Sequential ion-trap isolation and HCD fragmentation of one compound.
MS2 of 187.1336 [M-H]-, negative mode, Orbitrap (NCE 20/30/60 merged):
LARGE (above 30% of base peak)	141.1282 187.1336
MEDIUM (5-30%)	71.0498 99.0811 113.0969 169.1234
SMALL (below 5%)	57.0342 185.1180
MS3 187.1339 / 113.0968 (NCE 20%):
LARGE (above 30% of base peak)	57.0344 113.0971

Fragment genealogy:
C10H19O3-, minus C3H6O2 gives C7H13O-
Composition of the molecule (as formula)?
C10H20O3
Name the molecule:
5-hydroxydecanoic acid
Deduced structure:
C(CC)CCC(O)CCCC(=O)O
